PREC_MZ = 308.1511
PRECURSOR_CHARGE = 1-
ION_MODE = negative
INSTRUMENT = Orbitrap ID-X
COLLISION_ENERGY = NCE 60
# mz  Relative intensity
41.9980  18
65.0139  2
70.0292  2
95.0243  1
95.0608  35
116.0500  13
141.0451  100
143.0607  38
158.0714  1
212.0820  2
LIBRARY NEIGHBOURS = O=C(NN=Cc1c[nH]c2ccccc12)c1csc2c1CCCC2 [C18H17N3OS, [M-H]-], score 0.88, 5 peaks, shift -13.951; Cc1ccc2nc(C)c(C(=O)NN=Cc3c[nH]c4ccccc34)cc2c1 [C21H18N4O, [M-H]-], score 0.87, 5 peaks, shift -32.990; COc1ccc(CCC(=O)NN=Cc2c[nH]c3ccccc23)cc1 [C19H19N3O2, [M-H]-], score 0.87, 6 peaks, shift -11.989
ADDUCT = [M-H]-
FORMULA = C17H19N5O
FRAGMENTS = 143.0607 C9H7N2-; 141.0451 C9H5N2-; 95.0608 C5H7N2-
NAME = 3-(3,5-dimethyl-1H-pyrazol-1-yl)-N'-(1H-indol-3-ylmethylene)propanohydrazide
SMILES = Cc1cc(C)n(CCC(=O)NN=Cc2c[nH]c3ccccc23)n1
